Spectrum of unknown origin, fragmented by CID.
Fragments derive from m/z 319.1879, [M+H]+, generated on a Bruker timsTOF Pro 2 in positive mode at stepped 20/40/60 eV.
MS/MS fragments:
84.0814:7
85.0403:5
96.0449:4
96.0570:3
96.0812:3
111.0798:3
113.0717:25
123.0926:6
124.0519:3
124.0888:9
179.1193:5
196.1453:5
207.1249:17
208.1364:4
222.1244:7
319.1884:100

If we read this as [M+H]+, the neutral should be 319.1879 - 1.0073 = 318.1806 Da.
Exam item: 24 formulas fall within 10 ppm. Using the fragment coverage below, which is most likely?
C15H22N6O2 +0.6 ppm, 100%
C13H21F3N6 +8.3 ppm, 97%
C15H27FN2O2S +9.1 ppm, 91%
m/z 124.0519 is explained by C15H22N6O2 as C5H6N3O+; no subformula of C13H21F3N6 matches it.
The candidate C15H22N6O2 wins on explained fragment intensity; error +0.6 ppm, RDBE 8.
Top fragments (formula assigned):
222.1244 C11H16N3O2+, loss of C4H7N3
207.1249 C10H15N4O+, loss of C5H8N2O
124.0888 C6H10N3+, loss of C9H13N3O2
113.0717 C5H9N2O+, loss of C10H14N4O
84.0814 C5H10N+, loss of C10H13N5O2
So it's C(C)n1cc(OC2CCCC2NC(=O)c2cnnn2CC)cn1, which fits C15H22N6O2.
